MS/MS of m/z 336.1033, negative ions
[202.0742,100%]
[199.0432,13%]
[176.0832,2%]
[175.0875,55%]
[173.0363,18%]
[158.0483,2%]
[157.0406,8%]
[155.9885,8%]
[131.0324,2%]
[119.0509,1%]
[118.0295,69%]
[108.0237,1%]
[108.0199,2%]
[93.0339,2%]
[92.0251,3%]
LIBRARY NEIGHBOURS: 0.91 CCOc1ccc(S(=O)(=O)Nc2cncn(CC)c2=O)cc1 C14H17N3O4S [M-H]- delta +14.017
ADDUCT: [M-H]-
NEUTRAL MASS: 337.1096
FORMULA: C15H19N3O4S
FRAGMENTS: 199.0432 C9H11O3S-, 155.9885 C4H2N3O2S-, 92.0251 C4H2N3-
GROUPS: sulfonamide; benzene ring; pyrimidine
SMILES: CCn1cncc(NS(=O)(=O)c2ccc(OC(C)C)cc2)c1=O
INSTRUMENT: Bruker timsTOF Pro 2
COLLISION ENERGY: 40 eV
CCS: 198.6
